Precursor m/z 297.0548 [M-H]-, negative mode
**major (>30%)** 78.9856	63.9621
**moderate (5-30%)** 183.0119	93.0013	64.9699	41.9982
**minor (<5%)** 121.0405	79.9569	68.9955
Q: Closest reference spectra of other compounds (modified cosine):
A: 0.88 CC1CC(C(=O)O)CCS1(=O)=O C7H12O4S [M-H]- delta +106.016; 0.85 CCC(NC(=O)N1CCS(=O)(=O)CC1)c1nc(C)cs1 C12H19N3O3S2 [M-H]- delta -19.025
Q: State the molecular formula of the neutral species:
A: C12H14N2O5S
Q: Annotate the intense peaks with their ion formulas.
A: 78.9856 CH3O2S-; 63.9621 O2S-; 41.9982 CNO-
Q: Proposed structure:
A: C1(NC(=O)c2ccc(C(=O)O)nc2)CCCS(=O)(=O)C1
Q: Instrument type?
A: Orbitrap ID-X
Q: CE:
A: NCE 60%
